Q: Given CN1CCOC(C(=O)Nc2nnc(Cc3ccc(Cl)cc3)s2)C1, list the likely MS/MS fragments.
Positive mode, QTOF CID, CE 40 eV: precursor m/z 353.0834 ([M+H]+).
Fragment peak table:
Short (below 5%): [252.0005 [C10H7ClN3OS+]; 250.0210 [C11H9ClN3S+]; 238.0206 [C10H9ClN3S+]; 208.9941 [C9H6ClN2S+]; 75.0025]
Medium (5-30%): [125.0157 [C7H6Cl+]; 114.0125 [C3H4N3S+]; 72.0818 [C4H10N+]; 70.0661 [C4H8N+]]
Tall (above 30% of base peak): [226.0207 [C9H9ClN3S+]; 100.0763 [C5H10NO+]]
